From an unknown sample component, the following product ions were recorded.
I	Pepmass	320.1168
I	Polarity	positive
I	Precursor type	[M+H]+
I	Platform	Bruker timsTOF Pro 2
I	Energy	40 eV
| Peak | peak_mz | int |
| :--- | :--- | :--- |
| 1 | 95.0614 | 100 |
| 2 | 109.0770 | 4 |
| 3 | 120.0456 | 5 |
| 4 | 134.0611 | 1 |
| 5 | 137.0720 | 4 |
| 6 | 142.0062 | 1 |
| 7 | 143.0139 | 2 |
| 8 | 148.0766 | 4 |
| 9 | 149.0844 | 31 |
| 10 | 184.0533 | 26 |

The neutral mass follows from [M+H]+ as 320.1168 - 1.0073 = 319.1095 Da.
54 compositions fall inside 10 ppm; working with C16H18ClN3O2 (+2.4 ppm; RDBE 9).
Sub-formulas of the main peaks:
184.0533 C9H11ClNO+, loss of C7H8N2O
148.0766 C9H10NO+, loss of C7H9ClN2O
120.0456 C7H6NO+, loss of C9H13ClN2O
109.0770 C6H9N2+, loss of C10H10ClNO2
95.0614 C5H7N2+, loss of C11H12ClNO2
Structure: CC1CN(C(=O)CCc2cnn(C)c2)c2cccc(Cl)c2O1 (C16H18ClN3O2).
